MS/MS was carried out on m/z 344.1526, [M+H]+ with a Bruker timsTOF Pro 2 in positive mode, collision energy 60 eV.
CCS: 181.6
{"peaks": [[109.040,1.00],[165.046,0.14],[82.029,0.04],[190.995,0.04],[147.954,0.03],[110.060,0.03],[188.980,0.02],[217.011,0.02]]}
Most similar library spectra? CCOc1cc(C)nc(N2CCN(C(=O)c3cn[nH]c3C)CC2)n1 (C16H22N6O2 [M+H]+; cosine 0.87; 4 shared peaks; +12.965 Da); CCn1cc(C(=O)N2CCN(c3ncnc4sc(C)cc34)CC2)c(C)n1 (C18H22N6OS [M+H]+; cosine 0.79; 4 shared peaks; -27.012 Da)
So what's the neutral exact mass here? 343.1445
Which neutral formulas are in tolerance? C12H21F4N5S (-0.2 ppm), C17H18FN5O2 (+2.5 ppm), C13H24ClF2N3O3 (-6.1 ppm), C12H25NO10 (-7.4 ppm), C14H28ClFNO3P (-7.6 ppm); 51 CHNOPSFCl formulas within 10 ppm
Chemical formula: C17H18FN5O2
What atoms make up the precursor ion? C17H19FN5O2+
Double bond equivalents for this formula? 11
Canonical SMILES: Cn1cc(C(=O)NC2CCN(c3nc4c(F)cccc4o3)CC2)cn1
